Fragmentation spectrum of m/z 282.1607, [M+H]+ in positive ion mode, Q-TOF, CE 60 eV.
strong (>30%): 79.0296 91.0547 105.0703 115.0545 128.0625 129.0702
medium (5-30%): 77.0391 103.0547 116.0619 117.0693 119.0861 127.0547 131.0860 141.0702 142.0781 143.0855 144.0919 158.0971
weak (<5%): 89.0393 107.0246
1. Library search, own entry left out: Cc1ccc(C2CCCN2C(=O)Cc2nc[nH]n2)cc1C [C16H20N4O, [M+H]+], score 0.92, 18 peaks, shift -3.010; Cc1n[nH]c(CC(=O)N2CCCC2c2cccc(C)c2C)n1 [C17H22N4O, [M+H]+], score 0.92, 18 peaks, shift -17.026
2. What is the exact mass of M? 281.1528
3. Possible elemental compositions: C17H19N3O (+2.2 ppm), C15H24NO2P (-3.7 ppm), C16H24ClNO (-4.3 ppm); 15 CHNOPSFCl formulas within 10 ppm
4. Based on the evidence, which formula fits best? C17H19N3O
5. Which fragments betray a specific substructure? 91.0547 = benzyl/tropylium; 77.0391 = phenyl
6. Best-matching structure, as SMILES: CC(C)c1cccc2c1CCN(C(=O)c1cnccn1)C2
